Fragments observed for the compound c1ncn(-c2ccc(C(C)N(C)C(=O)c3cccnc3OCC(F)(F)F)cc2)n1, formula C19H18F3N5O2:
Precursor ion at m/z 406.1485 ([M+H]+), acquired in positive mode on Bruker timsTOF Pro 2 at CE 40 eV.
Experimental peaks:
131.061 13 | 145.077 66 | 172.088 100 | 173.095 67 | 187.099 12 | 204.027 37 = C8H5F3NO2+ | 235.070 21 = C9H10F3N2O2+ | 406.150 76 = C19H19F3N5O2+
